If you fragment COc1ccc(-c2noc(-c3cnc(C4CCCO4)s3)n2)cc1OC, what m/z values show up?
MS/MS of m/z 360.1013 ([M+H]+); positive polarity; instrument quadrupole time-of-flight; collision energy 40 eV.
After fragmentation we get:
strong (>30%): 136.0222 [C7H6NS+] 137.0300 [C7H7NS+] 326.0603 [C16H12N3O3S+]
medium (5-30%): 124.0224 [C6H6NS+] 138.0014 [C6H4NOS+] 154.0332 [C7H8NOS+] 155.0405 [C7H9NOS+] 177.0666 [C9H9N2O2+] 182.0283 274.0288 [C12H8N3O3S+] 298.0652 [C15H12N3O2S+] 314.0599 [C15H12N3O3S+]
